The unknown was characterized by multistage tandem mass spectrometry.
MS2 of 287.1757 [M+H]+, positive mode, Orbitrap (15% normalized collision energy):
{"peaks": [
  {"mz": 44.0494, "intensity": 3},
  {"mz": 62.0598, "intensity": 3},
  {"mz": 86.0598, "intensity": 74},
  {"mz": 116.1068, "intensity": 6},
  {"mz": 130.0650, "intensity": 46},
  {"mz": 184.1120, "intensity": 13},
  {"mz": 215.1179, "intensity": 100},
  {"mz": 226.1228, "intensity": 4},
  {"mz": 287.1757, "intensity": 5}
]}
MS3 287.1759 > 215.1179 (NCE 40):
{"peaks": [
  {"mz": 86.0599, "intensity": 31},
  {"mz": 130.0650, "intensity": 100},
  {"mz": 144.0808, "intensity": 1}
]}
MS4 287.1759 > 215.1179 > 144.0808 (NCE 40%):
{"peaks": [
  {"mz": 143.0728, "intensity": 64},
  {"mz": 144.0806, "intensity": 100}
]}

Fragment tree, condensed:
C17H23N2O2+ -(C4H8O)-> C13H15N2O+ -(C3H5NO)-> C10H10N+
FORMULA: C17H22N2O2
SMILES: C(CNC(=O)CCc1c[nH]c2ccccc12)OCC(=C)C
